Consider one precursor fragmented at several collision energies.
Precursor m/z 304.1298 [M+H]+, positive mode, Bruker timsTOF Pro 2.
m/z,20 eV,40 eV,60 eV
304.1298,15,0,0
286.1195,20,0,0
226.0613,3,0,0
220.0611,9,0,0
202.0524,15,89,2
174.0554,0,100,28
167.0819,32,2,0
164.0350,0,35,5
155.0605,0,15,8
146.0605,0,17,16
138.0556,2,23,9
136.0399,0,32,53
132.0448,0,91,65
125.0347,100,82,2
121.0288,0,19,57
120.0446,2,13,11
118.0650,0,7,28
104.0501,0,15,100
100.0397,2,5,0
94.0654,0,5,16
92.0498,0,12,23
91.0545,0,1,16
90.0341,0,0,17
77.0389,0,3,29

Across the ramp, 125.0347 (C5H5N2O2+) is the base peak at the low end and 104.0501 (C7H6N+) at the high end.
Fragments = 286.1195 C15H16N3O3+; 174.0554 C10H8NO2+; 167.0819 C8H11N2O2+; 164.0350 C8H6NO3+; 146.0605 C9H8NO+; 138.0556 C7H8NO2+; 136.0399 C7H6NO2+; 132.0448 C8H6NO+
Formula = C15H17N3O4
Smiles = c1(CCC(=O)Nc2cccc(C(=O)O)c2)nc(C(C)C)no1
